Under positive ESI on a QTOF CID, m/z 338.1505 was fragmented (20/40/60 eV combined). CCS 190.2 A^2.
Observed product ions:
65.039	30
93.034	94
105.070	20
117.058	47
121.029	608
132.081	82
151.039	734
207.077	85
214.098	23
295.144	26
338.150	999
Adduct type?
[M+H]+
What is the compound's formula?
C19H19N3O3
Compound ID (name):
N-[1-(2,4-dimethylphenyl)-1H-pyrazol-4-yl]-4H,6H,7H-furo[3,4-c]pyran-1-carboxamide
Give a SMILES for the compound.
Cc1ccc(-n2cc(NC(=O)c3occ4c3CCOC4)cn2)c(C)c1
